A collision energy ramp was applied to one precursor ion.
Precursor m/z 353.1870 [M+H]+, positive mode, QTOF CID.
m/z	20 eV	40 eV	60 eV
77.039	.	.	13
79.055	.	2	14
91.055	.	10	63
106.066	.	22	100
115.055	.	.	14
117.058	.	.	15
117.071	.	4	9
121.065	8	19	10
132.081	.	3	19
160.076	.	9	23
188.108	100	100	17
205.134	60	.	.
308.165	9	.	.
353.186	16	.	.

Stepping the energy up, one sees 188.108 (C12H14NO+) lose its lead to 106.066 (C7H8N+).
Question: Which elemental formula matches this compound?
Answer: C21H24N2O3
Question: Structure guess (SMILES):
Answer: c1ccc(CNC(=O)Cc2ccccc2OC)cc1NC(=O)C1CCC1
Question: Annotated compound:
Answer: N-(3-{[2-(2-methoxyphenyl)acetamido]methyl}phenyl)cyclobutanecarboxamide
